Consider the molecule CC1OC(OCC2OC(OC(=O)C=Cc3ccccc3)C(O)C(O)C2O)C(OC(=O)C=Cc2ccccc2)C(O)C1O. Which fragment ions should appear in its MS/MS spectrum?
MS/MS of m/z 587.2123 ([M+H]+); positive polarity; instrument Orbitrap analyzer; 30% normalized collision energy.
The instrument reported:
m/z 111.044, Int. 22 "C6H7O2+"; m/z 131.049, Int. 1000 "C9H7O+"; m/z 259.096, Int. 171 "C15H15O4+"; m/z 277.107, Int. 70 "C15H17O5+"
